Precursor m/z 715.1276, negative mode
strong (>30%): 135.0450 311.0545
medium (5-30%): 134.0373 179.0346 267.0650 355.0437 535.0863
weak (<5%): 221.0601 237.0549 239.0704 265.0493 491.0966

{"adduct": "[M-H]-", "formula": "C36H28O16", "precursor_ion": "C36H27O16-", "fragments": "311.0545 C17H11O6-, 267.0650 C16H11O4-, 135.0450 C8H7O2-", "class": "2-arylbenzofuran flavonoids", "smiles": "c1c(C=CC(=O)OC(Cc2ccc(O)c(O)c2)C(=O)O)cc(O)c2oc(-c3ccc(O)c(O)c3)c(C(=O)OC(Cc3ccc(O)c(O)c3)C(=O)O)c12", "name": "Schizotenuin A", "instrument": "Orbitrap ID-X", "collision_energy": "NCE 20/30/60 merged"}
